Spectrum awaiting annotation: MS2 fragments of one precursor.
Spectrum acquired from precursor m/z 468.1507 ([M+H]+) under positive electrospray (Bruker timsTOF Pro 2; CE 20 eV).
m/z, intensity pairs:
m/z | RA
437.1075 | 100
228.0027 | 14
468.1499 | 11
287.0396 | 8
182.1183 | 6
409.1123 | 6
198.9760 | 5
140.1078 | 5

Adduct [M+H]+ -> M = 468.1507 - 1.0073 = 467.1434 Da
Allowing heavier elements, C21H30BrN3O4 fits at +3.1 ppm (RDBE 8).
Explained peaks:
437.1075 C20H26BrN2O4+, loss of methylamine (CH5N)
409.1123 C19H26BrN2O3+, loss of C2H5NO
287.0396 C11H16BrN2O2+, loss of C10H15NO2
228.0027 C9H11BrNO+, loss of C12H20N2O3
198.9760 C8H8BrO+, loss of C13H23N3O3
182.1183 C10H16NO2+, loss of C11H15BrN2O2
140.1078 C8H14NO+, loss of C13H17BrN2O3
Give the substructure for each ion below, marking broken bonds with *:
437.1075 *C(=O)CN(Cc1cc(OC)ccc1Br)C(=O)CCC1CCN(C(C)=O)CC1
409.1123 *CN(Cc1cc(OC)ccc1Br)C(=O)CCC1CCN(C(C)=O)CC1
287.0396 *N(CC(=O)NC)Cc1cc(OC)ccc1Br
228.0027 *CN(*)Cc1cc(OC)ccc1Br
Assigned: 3-(1-acetylpiperidin-4-yl)-N-[(2-bromo-5-methoxyphenyl)methyl]-N-[(methylcarbamoyl)methyl]propanamide / C21H30BrN3O4 / CNC(=O)CN(Cc1cc(OC)ccc1Br)C(=O)CCC1CCN(C(C)=O)CC1
